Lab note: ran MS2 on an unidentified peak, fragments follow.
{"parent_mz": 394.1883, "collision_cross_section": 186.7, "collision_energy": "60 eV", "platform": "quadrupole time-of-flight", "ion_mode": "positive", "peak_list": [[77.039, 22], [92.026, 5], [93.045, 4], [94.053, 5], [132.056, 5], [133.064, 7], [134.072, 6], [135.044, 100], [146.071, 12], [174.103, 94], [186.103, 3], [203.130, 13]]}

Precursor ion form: [M+H]+. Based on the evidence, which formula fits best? C21H23N5O3. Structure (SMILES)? COc1ccccc1C(=O)NCC(=O)N1CCCC(c2nnc3ccccn23)C1.
